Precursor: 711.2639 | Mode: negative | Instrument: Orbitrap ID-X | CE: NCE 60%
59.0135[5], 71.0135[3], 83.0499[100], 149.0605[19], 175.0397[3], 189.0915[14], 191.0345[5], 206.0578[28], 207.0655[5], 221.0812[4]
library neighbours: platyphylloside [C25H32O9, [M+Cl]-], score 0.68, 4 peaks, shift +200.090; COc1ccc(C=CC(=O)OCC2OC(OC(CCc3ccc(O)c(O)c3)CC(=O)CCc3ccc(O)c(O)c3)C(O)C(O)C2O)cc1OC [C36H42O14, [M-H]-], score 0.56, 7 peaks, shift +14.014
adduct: [M+HCOO]-
formula: C36H42O12
class: Linear diarylheptanoids
groups: ester, ketone, phenol, alcohol, methoxy, glycoside, benzene ring
smiles: COc1ccc(C=CC(=O)OCC2OC(OC(CCc3ccc(O)cc3)CC(=O)CCc3ccc(O)cc3)C(O)C(O)C2O)cc1OC
